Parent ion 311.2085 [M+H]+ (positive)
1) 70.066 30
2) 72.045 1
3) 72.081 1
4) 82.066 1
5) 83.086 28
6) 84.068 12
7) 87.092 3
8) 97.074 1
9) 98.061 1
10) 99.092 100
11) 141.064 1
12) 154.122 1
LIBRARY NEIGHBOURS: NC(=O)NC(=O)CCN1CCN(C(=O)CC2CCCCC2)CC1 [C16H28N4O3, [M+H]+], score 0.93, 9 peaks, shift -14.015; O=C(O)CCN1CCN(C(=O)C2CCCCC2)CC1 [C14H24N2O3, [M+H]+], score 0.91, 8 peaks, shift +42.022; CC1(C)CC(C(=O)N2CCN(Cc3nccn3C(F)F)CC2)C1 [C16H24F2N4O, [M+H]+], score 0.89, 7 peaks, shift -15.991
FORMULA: C15H26N4O3
PRECURSOR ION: C15H27N4O3+
GROUPS: amide; imide; tertiary amine; urea; piperazine
SMILES: NC(=O)NC(=O)CCN1CCN(C(=O)CC2CCCC2)CC1
INSTRUMENT: Bruker timsTOF Pro 2
COLLISION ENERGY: 60 eV
CCS: 184.8
